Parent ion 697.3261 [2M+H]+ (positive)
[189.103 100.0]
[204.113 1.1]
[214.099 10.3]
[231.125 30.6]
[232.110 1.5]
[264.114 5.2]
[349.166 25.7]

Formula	C20H20N4O2
Fragments	349.166 C20H21N4O2+, 264.114 C16H14N3O+, 231.125 C12H15N4O+, 214.099 C12H12N3O+, 189.103 C11H13N2O+
Smiles	O=C1CCCN1c1ccc(NCc2noc(Cc3ccccc3)n2)cc1
Instrument	Bruker timsTOF Pro 2
Collision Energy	40 eV
Ccs	259.1
